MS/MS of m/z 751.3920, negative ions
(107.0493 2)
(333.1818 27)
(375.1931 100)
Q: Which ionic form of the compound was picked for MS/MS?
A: [2M-H]-
Q: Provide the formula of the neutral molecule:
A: C20H28N2O5
Q: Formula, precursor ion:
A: C40H55N4O10-
Q: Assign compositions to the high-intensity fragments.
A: 375.1931 C20H27N2O5-, 333.1818 C18H25N2O4-
Q: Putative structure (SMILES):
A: CC(=O)N(CC(=O)O)C1CCCN(C(=O)C(C)Oc2cccc(C)c2)CC1
Q: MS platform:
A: Bruker timsTOF Pro 2
Q: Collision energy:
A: 40 eV
Q: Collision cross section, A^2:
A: 266.5
